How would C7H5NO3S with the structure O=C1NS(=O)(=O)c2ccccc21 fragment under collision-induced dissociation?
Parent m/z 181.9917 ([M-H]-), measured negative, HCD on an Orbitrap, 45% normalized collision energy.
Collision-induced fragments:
strong (>30%): 41.998 [CNO-]
medium (5-30%): 61.970 [NOS-] 105.960 [CNO3S-] 181.992 [C7H4NO3S-]
